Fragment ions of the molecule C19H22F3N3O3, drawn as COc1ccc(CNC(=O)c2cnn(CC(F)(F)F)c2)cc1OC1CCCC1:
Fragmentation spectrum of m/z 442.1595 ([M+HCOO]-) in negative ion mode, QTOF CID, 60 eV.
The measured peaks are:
65.0141   18 <C3HN2-> | 68.9974   20 | 109.0195   100 <C5H2FN2-> | 110.0271   26 | 136.0428   46 | 149.0294   12 | 149.0342   50 <C5H4F3N2-> | 176.0198   21
Ion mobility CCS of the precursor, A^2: 200.4
